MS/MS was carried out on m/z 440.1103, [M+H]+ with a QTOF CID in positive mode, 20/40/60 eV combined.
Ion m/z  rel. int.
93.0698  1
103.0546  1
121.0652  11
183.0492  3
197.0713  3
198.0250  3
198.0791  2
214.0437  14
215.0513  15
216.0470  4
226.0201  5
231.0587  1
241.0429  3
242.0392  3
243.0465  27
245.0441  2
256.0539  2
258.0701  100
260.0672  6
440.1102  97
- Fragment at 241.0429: C13H9N2OS+
- Best-fit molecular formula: C22H21N3O3S2
- Anyone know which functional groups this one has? methoxy, aniline nitrogen, benzene ring, thiophene, pyrimidine
- SMILES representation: COc1ccc(-c2csc3ncnc(NC(C)c4ccc(S(C)(=O)=O)cc4)c23)cc1
